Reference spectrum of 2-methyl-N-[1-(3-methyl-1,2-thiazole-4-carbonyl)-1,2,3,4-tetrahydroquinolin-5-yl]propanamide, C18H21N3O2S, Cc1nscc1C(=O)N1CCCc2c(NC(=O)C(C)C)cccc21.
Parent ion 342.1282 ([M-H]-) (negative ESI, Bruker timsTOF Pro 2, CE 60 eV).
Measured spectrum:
LARGE (above 30% of base peak): 98.0069 [C4H4NS-]; 103.0228; 143.0606 [C9H7N2-]; 145.0775 [C9H9N2-]; 147.0926 [C9H11N2-]; 173.0724 [C10H9N2O-]; 189.1028 [C11H13N2O-]; 199.1230 [C13H15N2-]; 217.1344 [C13H17N2O-]
MEDIUM (5-30%): 86.0610 [C4H8NO-]; 130.0525; 145.0412; 146.0483; 157.0406; 199.0873 [C12H11N2O-]; 213.1009 [C13H13N2O-]; 213.1073; 215.1179 [C13H15N2O-]; 229.0419; 242.0371
Ion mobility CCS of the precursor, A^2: 182.9
